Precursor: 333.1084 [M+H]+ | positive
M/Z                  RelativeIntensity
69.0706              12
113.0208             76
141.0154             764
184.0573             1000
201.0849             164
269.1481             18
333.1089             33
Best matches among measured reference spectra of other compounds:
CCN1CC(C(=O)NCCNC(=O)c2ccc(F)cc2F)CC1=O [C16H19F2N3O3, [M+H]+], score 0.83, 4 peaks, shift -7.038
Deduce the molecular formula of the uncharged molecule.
C14H18F2N2O3S
Elemental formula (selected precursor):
C14H19F2N2O3S+
Which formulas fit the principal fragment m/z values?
184.0573 C9H8F2NO+, 141.0154 C7H3F2O+, 113.0208 C6H3F2+
SMILES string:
CC1CC(S(=O)(=O)NCCNC(=O)c2c(F)cccc2F)C1
Instrument:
Bruker timsTOF Pro 2
CE:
20/40/60 eV combined
CCS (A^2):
171.1
